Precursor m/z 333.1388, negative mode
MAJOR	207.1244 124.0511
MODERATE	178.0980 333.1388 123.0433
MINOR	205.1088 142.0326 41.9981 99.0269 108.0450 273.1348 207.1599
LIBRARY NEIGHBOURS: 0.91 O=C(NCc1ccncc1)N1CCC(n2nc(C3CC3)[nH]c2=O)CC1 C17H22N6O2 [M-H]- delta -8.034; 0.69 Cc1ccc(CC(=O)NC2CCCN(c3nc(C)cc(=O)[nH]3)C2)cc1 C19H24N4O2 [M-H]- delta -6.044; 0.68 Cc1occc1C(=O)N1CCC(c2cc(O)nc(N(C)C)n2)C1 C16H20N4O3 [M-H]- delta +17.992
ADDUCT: [M-H]-
FORMULA: C16H22N4O2S
DIAGNOSTIC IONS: 41.9981 = cyanate
RDBE: 8
GROUPS: amide; thioether; piperidine
SMILES: O=c1[nH]c(C2CC2)nn1C1CCN(C(=O)C23CSC(C2)C3)CC1
INSTRUMENT: Orbitrap ID-X
COLLISION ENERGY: NCE 45
